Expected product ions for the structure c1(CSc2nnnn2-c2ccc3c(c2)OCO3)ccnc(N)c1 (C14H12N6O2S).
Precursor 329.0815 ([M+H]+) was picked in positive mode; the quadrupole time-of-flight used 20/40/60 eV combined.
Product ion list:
strong (>30%): 94.053 [C5H6N2+] 139.033 [C6H7N2S+] 140.041 [C6H8N2S+]
medium (5-30%): 93.045 [C5H5N2+] 95.061 [C5H7N2+]
weak (<5%): 78.035 [C5H4N+] 108.069 [C6H8N2+] 122.006 [C6H4NS+]
